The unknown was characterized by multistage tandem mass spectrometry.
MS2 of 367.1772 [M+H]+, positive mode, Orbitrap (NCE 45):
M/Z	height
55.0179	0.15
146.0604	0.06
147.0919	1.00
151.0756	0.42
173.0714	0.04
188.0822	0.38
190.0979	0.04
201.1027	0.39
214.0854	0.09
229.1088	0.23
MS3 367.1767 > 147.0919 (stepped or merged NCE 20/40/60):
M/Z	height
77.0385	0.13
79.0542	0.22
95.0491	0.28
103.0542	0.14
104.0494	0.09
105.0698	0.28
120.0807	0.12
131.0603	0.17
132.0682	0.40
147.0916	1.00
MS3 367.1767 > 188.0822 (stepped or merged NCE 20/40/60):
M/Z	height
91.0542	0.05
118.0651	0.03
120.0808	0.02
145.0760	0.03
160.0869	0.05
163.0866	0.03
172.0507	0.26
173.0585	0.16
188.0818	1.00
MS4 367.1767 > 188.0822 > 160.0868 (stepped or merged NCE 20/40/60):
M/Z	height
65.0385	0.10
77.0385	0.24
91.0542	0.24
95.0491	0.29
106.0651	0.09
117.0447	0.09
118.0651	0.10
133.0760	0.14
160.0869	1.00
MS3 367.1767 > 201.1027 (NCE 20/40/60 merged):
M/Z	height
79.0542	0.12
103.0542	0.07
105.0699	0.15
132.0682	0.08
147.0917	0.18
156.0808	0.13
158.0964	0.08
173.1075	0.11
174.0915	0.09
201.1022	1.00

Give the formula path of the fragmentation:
C20H23N4O3+ -(C10H13NO2)-> C10H10N3O+ -(CO)-> C9H10N3+
Formula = C20H22N4O3
Smiles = COc1ccc(Cc2n[nH]c(Nc3cc(C)cc(C)c3)nc2=O)cc1OC
